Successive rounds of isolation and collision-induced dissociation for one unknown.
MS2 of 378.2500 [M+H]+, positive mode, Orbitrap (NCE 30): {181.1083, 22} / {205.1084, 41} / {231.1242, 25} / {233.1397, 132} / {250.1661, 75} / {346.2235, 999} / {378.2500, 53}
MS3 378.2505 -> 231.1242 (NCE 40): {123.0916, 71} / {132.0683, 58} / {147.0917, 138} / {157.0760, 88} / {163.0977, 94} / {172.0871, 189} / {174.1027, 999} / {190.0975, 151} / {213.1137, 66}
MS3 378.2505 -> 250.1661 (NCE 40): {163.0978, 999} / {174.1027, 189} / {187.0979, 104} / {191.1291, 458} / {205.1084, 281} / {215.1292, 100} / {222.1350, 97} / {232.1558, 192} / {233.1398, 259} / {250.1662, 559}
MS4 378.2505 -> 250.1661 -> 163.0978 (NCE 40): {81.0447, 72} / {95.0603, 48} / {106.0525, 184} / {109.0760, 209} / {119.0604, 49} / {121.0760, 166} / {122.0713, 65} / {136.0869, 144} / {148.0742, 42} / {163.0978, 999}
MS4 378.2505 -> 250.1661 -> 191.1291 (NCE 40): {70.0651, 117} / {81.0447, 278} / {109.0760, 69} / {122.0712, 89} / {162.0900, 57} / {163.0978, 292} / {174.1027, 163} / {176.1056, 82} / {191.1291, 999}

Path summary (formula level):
C19H32N5O3+ -(C7H17NO2)-> C12H15N4O+
C19H32N5O3+ -(C7H12O2)-> C12H20N5O+ -(C4H9NO)-> C8H11N4+
C19H32N5O3+ -(C7H12O2)-> C12H20N5O+ -(C2H5NO)-> C10H15N4+
1. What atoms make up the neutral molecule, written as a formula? C19H31N5O3
2. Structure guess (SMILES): CNC(=O)c1nc(C)c(C)c(N2CCC(NCC3(OC)CCOCC3)C2)n1
